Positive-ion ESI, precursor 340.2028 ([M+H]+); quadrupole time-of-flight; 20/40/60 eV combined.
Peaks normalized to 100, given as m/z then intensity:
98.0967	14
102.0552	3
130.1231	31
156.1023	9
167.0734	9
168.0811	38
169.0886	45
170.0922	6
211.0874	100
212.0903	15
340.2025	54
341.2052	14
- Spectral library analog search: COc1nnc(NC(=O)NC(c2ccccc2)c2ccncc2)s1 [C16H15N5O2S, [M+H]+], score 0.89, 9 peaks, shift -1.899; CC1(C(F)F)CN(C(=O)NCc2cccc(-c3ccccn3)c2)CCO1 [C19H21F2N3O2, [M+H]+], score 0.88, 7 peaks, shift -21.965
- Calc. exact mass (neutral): 339.1947
- Molecular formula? C20H25N3O2
- Key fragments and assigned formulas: 211.0874 C13H11N2O+; 169.0886 C12H11N+; 168.0811 C12H10N+
- Neutral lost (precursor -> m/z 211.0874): C7H15NO
- In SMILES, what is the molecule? c1(CNC(=O)N2CCCC(COC)C2)ccc(-c2cccnc2)cc1
